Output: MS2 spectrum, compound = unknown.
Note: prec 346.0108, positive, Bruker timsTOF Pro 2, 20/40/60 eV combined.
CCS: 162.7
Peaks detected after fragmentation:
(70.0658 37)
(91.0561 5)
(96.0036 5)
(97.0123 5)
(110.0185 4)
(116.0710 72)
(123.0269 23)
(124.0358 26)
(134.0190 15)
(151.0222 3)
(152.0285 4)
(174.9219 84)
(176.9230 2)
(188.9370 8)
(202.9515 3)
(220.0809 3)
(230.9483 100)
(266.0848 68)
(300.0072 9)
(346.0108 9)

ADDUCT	[M+H]+
FORMULA	C13H16BrNO3S
SMILES	O=C(O)C1CCCN1C(=O)CCCc1ccc(Br)s1
